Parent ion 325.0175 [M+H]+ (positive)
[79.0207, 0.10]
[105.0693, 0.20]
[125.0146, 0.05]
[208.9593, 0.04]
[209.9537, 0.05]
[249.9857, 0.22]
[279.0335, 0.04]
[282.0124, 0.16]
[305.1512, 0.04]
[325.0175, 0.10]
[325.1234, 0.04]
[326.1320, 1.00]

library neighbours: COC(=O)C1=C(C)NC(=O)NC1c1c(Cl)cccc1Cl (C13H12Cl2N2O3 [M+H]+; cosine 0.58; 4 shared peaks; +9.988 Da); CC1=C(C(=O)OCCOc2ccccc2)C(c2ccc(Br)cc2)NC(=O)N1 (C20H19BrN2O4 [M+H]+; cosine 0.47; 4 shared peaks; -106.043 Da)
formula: C13H13BrN2O3
fragments: 282.0124 C12H13BrNO2+, 249.9857 C11H9BrNO+, 209.9537 C8H5BrNO+
neutral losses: CHNO (isocyanic acid) to 282.0124
smiles: COC(=O)C1=C(C)NC(=O)NC1c1ccc(Br)cc1
instrument: Orbitrap ID-X
collision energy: NCE 20
